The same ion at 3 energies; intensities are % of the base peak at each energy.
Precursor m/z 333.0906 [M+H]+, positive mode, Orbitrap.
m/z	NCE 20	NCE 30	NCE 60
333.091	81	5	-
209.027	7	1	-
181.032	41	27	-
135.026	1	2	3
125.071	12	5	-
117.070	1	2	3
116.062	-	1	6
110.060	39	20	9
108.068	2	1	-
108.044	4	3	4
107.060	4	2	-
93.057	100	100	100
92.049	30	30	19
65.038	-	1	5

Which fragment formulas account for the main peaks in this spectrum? 181.032 C9H9O2S+, 125.071 C6H9N2O+, 110.060 C6H8NO+, 93.057 C6H7N+, 92.049 C6H6N+. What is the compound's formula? C16H16N2O4S. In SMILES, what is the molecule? O=C(NOCc1cccnc1)C1CCS(=O)(=O)c2ccccc21.
